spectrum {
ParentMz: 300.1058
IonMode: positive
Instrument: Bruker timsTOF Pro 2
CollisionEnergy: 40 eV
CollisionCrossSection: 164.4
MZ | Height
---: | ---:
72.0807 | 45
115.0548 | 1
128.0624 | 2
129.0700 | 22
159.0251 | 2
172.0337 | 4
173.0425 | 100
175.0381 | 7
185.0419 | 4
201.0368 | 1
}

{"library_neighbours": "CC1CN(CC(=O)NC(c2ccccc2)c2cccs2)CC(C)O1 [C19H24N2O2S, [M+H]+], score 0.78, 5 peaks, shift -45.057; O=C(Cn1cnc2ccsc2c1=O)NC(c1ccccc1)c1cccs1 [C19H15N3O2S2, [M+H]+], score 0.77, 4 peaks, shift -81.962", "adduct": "[M+H-NH3]+", "candidate_formulas": "C17H20N2O2S (+1.7 ppm), C14H21FN2O3S (-2.0 ppm), C10H25N2O5PS (+9.2 ppm), C10H21FN2O8 (-9.9 ppm); 52 CHNOPSFCl formulas within 10 ppm", "formula": "C17H20N2O2S", "precursor_ion": "C17H18NO2S+", "fragments": "173.0425 C11H9S+; 129.0700 C10H9+; 72.0807 C4H10N+", "smiles": "CC(C)N(CC(N)=O)C(=O)CSc1ccc2ccccc2c1"}
